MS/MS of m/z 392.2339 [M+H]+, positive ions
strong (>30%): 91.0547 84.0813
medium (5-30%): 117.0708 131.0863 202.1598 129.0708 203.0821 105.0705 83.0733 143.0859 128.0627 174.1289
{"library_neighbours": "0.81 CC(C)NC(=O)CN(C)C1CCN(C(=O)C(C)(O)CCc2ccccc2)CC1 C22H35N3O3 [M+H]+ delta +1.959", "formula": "C24H29N3O2", "fragments": "203.0821 C11H11N2O2+, 202.1598 C14H20N+, 131.0863 C10H11+, 129.0708 C10H9+, 117.0708 C9H9+, 105.0705 C8H9+, 91.0547 C7H7+, 84.0813 C5H10N+", "smiles": "CCC(c1ccccc1)C1CCCN1Cc1nc2cc(C(=O)O)ccc2n1CC", "name": "1-ethyl-2-{[2-(1-phenylpropyl)pyrrolidin-1-yl]methyl}-1H-1,3-benzodiazole-5-carboxylic acid", "instrument": "Bruker timsTOF Pro 2", "collision_energy": "60 eV", "ccs": "195.6"}
